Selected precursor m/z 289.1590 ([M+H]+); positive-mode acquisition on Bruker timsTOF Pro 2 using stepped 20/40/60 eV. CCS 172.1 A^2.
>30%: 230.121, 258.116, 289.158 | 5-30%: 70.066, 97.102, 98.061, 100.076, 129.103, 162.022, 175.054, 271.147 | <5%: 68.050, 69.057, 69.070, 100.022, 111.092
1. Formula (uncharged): C13H24N2O3S
2. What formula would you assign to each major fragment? 271.147 C13H23N2O2S+, 258.116 C12H20NO3S+, 230.121 C11H20NO2S+, 129.103 C6H13N2O+, 100.076 C5H10NO+, 98.061 C5H8NO+, 97.102 C7H13+, 70.066 C4H8N+
3. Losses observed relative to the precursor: H2O (water) to 271.147; CH5N (methylamine) to 258.116
4. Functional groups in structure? amide; sulfonamide; pyrrolidine
5. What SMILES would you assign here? CNC(=O)C1CCN(S(=O)(=O)CCC2CCCC2)C1
